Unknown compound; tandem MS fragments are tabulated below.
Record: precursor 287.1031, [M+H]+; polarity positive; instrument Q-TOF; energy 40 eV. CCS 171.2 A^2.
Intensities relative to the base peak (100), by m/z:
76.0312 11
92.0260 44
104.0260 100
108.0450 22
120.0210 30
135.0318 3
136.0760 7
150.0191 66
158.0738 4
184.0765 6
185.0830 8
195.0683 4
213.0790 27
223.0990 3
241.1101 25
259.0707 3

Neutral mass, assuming [M+H]+: 287.1031 - 1.0073 = 286.0958 Da.
10 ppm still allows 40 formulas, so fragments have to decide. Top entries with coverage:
C15H14N2O4 +1.6 ppm, 100%
C9H15N6O3P +5.2 ppm, 100%
C8H11FN8O3 +7.0 ppm, 100%
Parsimony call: C15H14N2O4 (+1.6 ppm, RDBE 10) beats C9H15N6O3P, which covers the fragments equally but needs more heteroatom kinds.
Observed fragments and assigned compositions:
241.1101 C15H15NO2+, loss of a nitro radical (NO2)
213.0790 C13H11NO2+, loss of C2H4NO2
150.0191 C7H4NO3+, loss of C8H11NO
120.0210 C7H4O2+, loss of C8H11N2O2
108.0450 C6H6NO+, loss of C9H9NO3
104.0260 C7H4O+, loss of C8H11N2O3
92.0260 C6H4O+, loss of C9H11N2O3
Substructure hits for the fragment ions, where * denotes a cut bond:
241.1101 *c1ccc(C(=O)Nc2ccc(OCC)cc2)cc1
213.0790 *Oc1ccc(NC(=O)c2ccc(*)cc2)cc1
150.0191 *C(=O)c1ccc([N+](=O)[O-])cc1
108.0450 *Nc1ccc(O*)cc1
Hit: N-(4-ethoxyphenyl)-4-nitrobenzamide, C15H14N2O4, CCOc1ccc(NC(=O)c2ccc([N+](=O)[O-])cc2)cc1
A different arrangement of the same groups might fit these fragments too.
